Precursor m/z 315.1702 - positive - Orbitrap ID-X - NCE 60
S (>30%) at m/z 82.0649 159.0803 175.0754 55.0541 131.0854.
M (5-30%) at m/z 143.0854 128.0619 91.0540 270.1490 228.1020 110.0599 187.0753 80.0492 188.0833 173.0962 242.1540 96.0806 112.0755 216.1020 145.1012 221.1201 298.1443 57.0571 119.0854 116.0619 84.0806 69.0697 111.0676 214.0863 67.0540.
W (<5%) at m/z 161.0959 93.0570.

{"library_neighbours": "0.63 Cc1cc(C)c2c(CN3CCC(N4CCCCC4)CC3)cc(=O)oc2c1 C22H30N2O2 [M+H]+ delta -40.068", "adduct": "[M+H]+", "formula": "C18H22N2O3", "class": "Coumarins and derivatives", "groups": "amide; tertiary amine; benzene ring; piperidine", "smiles": "Cc1ccc2c(CN3CCC(C(N)=O)CC3)cc(=O)oc2c1C"}
